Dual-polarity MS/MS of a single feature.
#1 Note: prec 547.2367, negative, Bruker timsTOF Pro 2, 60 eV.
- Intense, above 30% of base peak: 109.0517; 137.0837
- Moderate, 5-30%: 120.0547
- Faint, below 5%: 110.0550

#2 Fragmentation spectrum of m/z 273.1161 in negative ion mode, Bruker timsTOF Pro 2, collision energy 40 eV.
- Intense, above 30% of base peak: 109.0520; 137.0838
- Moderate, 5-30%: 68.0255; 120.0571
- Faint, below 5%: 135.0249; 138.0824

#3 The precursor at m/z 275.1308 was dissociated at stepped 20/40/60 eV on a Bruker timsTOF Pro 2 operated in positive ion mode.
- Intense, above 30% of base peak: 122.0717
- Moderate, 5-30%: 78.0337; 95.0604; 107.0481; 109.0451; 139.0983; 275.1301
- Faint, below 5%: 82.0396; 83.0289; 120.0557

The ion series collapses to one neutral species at 274.1220 from 547.2367 as [2M-H]-; 274.1234 from 273.1161 as [M-H]-; 274.1235 from 275.1308 as [M+H]+.
1. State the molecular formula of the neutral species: C14H15FN4O
2. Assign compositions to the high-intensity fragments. from the [M+H]+ precursor, 139.0983 C6H11N4+, 122.0717 C6H8N3+, 109.0451 C7H6F+, 82.0396 C3H4N3+, 78.0337 C5H4N+
3. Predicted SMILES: O=C(Cc1ccc(F)cc1)NC1(c2nnc[nH]2)CCC1
